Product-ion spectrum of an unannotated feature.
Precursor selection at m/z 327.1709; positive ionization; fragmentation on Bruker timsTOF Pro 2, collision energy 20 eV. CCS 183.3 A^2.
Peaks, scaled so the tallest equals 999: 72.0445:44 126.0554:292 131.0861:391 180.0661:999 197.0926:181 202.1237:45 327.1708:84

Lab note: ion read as [M+H]+, so M = 327.1709 - 1.0073 = 326.1636 Da.
The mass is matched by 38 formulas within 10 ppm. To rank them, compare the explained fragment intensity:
C16H23FN2O4 -1.7 ppm, 100%
C19H22N2O3 +1.8 ppm, 100%
C16H26N2O3S -8.6 ppm, 100%
C14H23ClN6O +4.4 ppm, 85%
Equal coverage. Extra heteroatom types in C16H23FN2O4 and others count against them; C19H22N2O3 stands (+1.8 ppm, RDBE 10).
Product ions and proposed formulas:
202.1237 C13H16NO+, loss of C6H7NO2
197.0926 C9H13N2O3+, loss of C10H10
180.0661 C9H10NO3+, loss of C10H13N
131.0861 C10H11+, loss of C9H12N2O3
126.0554 C6H8NO2+, loss of C13H15NO
Structural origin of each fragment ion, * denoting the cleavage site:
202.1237 *CCC(=O)NC1c2ccccc2CC1C
197.0926 *NC(=O)CCn1c(C)cc(O)cc1=O
180.0661 *C(=O)CCn1c(C)cc(O)cc1=O
131.0861 *C1c2ccccc2CC1C
Verdict: c1cccc2c1CC(C)C2NC(=O)CCn1c(C)cc(O)cc1=O (formula C19H22N2O3).
